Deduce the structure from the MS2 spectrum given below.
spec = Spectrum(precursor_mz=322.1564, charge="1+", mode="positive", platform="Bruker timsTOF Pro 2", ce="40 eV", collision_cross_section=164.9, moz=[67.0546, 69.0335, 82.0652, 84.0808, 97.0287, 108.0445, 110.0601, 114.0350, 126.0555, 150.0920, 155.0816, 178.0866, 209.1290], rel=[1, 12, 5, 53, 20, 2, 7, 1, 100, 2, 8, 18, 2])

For [M+H]+ the neutral molecule weighs 322.1564 - 1.0073 = 321.1491.
formula_candidates=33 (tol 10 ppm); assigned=C16H20FN3O3; error=+0.8 ppm; rdbe=8
Fragment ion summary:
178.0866 C10H12NO2+, loss of C6H9FN2O
155.0816 C7H11N2O2+, loss of C9H10FNO
126.0555 C6H8NO2+, loss of C10H13FN2O
110.0601 C6H8NO+, loss of C10H13FN2O2
97.0287 C5H5O2+, loss of C11H16FN3O
84.0808 C5H10N+, loss of C11H11FN2O3; tetrahydropyridinium (piperidine type)
82.0652 C5H8N+, loss of C11H13FN2O3
69.0335 C4H5O+, loss of C12H16FN3O2
Cleavage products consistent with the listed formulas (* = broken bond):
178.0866 *C(=O)C1(C(=O)N2CCCC(*)C2)CC1
126.0555 *C(=O)C1(C(=O)NC)CC1
110.0601 *C(=O)N1CCCC(*)C1
97.0287 *C(=O)C1(C(*)=O)CC1
These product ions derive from CNC(=O)C1(C(=O)N2CCCC(Oc3ncccc3F)C2)CC1, molecular formula C16H20FN3O3.
Note: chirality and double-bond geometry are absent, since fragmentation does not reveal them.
